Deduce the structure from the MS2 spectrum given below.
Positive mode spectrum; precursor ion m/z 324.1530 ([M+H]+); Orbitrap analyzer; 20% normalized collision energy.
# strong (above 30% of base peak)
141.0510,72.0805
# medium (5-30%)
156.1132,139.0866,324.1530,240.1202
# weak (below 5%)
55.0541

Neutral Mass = 323.1445
Formula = C16H19F2N3O2
Rdbe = 8
Smiles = Cc1noc(C(NC(=O)C(C)c2c(F)cccc2F)C(C)C)n1
